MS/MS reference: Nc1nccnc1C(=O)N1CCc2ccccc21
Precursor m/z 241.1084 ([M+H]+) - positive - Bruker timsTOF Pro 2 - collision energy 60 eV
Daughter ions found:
│ Peak m/z │ Abundance │
│ 67.030 │ 0.17 │
│ 69.045 │ 0.05 │
│ 77.039 │ 0.06 │
│ 79.030 │ 0.02 │
│ 91.055 │ 0.32 │
│ 93.058 │ 0.05 │
│ 94.041 │ 1.00 │
│ 96.056 │ 0.19 │
│ 101.039 │ 0.04 │
│ 103.054 │ 0.12 │
│ 117.058 │ 0.09 │
│ 118.066 │ 0.91 │
│ 120.081 │ 0.16 │
│ 128.050 │ 0.10 │
Ion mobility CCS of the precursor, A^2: 156.7
